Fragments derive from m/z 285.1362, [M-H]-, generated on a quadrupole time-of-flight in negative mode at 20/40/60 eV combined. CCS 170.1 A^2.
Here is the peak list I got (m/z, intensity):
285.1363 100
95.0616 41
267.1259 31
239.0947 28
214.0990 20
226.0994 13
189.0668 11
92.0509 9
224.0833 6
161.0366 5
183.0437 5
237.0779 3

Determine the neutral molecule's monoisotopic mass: 286.1430
Precursor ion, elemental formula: C15H17N4O2-
MS2 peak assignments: 267.1259 C15H15N4O-; 239.0947 C13H11N4O-; 226.0994 C13H12N3O-; 224.0833 C13H10N3O-; 214.0990 C12H12N3O-; 189.0668 C10H9N2O2-; 95.0616 C5H7N2-; 92.0509 C6H6N-
m/z 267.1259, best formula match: C15H15N4O-
Which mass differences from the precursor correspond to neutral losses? H2O (water) to 267.1259
State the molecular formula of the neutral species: C15H18N4O2
Ring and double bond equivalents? 9
Substructure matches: amide; benzene ring; pyrazole
Assigned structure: CCNC(=O)c1ccccc1NC(=O)c1cnn(C)c1C
